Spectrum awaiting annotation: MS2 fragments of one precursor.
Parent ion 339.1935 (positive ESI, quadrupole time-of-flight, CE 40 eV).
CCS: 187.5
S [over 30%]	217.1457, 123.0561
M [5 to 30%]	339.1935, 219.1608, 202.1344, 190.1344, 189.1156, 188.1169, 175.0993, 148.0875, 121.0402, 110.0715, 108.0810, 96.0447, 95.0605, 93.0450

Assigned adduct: [M+H]+. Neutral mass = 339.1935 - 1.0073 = 338.1862 Da.
35 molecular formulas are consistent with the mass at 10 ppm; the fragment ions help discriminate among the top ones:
C15H23FN6O2 -1.3 ppm, 100%
C18H22N6O +2.1 ppm, 100%
C17H26N2O5 +6.1 ppm, 100%
Fragments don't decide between C18H22N6O and C17H26N2O5 here. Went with C18H22N6O (+2.1 ppm, RDBE 11).
Identify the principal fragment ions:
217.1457 C12H17N4+, loss of C6H6N2O
190.1344 C11H16N3+, loss of C7H7N3O
123.0561 C6H7N2O+, loss of C12H16N4
121.0402 C6H5N2O+, loss of C12H18N4
110.0715 C5H8N3+, loss of C13H15N3O
Product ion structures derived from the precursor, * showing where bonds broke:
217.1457 *N1CC(c2nc(C3CC3)n[nH]2)C(C2CC2)C1
123.0561 *C(=O)c1ccnnc1C
121.0402 *C(=O)c1ccnnc1C
110.0715 *c1nc(C2CC2)n[nH]1
Our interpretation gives 4-[(3R,4R)-3-cyclopropyl-4-(3-cyclopropyl-1H-1,2,4-triazol-5-yl)pyrrolidine-1-carbonyl]-3-methylpyridazine (C18H22N6O): Cc1nnccc1C(=O)N1CC(c2nc(C3CC3)n[nH]2)C(C2CC2)C1
